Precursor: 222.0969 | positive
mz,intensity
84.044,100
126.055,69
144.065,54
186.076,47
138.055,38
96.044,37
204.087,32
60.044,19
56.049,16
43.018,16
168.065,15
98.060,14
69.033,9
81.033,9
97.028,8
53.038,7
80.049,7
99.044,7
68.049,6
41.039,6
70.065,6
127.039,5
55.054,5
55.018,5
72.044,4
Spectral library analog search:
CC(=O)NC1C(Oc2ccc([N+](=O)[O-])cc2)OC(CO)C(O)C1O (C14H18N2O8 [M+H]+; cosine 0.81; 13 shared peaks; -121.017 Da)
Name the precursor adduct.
[M+H]+
Enter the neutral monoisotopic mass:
221.0899
Which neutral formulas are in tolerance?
C8H15NO6 (-1.4 ppm), C7H10F3N5 (+3.6 ppm), C9H16FNO2S (+4.7 ppm)
Which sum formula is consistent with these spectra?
C8H15NO6
For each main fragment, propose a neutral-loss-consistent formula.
204.087 C8H14NO5+; 186.076 C8H12NO4+; 144.065 C6H10NO3+; 138.055 C7H8NO2+; 126.055 C6H8NO2+; 96.044 C5H6NO+; 84.044 C4H6NO+; 60.044 C2H6NO+
Losses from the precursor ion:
H2O (water) to 204.087, H4O2 (two waters) to 186.076
npclassifier:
Carbohydrates > Aminosugars and aminoglycosides > Aminosugars
Output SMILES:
CC(=O)NC(C=O)C(O)C(O)C(O)CO
Name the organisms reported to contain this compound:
Phaseolus vulgaris, Homo sapiens
Instrument:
Orbitrap ID-X, MSn scans merged into one pseudo-MS2
Collision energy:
stepped or merged NCE 15/20/40/60
